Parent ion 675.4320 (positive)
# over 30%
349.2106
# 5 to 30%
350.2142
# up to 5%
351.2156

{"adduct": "[2M+Na]+", "neutral_mass": "326.2206", "formula": "C17H30N2O4", "instrument": "Bruker timsTOF Pro 2", "collision_energy": "60 eV", "ccs": "270.3"}
